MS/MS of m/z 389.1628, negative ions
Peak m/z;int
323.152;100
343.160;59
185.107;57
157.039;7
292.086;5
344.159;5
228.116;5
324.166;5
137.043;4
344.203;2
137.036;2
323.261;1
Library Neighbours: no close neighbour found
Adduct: [M+HCOO]-
Neutral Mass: 344.1649
Candidate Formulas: C11H29N4O4PS (-0.3 ppm), C18H21FN4O2 (-0.7 ppm), C19H25N2O2P (-2.2 ppm), C14H29FO6S (-6.7 ppm); 51 CHNOPSFCl formulas within 10 ppm
Formula: C18H21FN4O2
Precursor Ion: C19H22FN4O4-
Smiles: Cc1ccc(C)c(-n2ncc(C(=O)N3CC(F)CC3C(N)=O)c2C)c1
Name: (2S,4R)-1-[1-(2,5-dimethylphenyl)-5-methyl-1H-pyrazole-4-carbonyl]-4-fluoropyrrolidine-2-carboxamide
Instrument: Bruker timsTOF Pro 2
Collision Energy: 20 eV
Ccs: 188.3
